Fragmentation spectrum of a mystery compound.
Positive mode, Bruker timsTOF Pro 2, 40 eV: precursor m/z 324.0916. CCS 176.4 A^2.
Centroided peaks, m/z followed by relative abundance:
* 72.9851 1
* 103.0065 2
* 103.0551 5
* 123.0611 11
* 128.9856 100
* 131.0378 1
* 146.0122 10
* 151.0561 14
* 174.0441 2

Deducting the [M+H]+ adduct from the precursor gives 324.0916 - 1.0073 = 323.0843 Da.
formula_candidates=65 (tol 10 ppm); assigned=C15H15ClFN3O2; error=+2.0 ppm; rdbe=9
The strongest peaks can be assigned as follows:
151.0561 C9H8FO+, loss of C6H8ClN3O
123.0611 C8H8F+, loss of C7H8ClN3O2
Output: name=4-chloro-1-ethyl-N-(6-fluoro-3,4-dihydro-2H-1-benzopyran-4-yl)-1H-pyrazole-5-carboxamide; formula=C15H15ClFN3O2; smiles=C1CC(NC(=O)c2c(Cl)cnn2CC)c2cc(F)ccc2O1
